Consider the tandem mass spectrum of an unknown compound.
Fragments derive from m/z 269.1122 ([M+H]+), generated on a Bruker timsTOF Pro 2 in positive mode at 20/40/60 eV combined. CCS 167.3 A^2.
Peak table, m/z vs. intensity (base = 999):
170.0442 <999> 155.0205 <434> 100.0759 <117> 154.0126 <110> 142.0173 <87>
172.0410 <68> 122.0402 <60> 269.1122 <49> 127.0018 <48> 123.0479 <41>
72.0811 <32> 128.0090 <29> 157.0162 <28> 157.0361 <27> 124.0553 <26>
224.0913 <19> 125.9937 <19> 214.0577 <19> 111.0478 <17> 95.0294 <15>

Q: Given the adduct [M+H]+, what is the neutral mass? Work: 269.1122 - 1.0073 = 268.1049 Da.
Accurate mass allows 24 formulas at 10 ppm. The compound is C13H17FN2OS (+1.3 ppm, 6 rings plus double bonds).
Peak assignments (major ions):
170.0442 C8H9FNS+, loss of C5H9NO
155.0205 C7H6FNS+, loss of C6H12NO
154.0126 C7H5FNS+, loss of C6H13NO
127.0018 C6H4FS+, loss of C7H14N2O
123.0479 C7H6FN+, loss of C6H12NOS
122.0402 C7H5FN+, loss of C6H13NOS
100.0759 C5H10NO+, loss of C8H8FNS
The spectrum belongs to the C13H17FN2OS compound c1(SC)ccc(NCC(=O)NCC2CC2)cc1F.
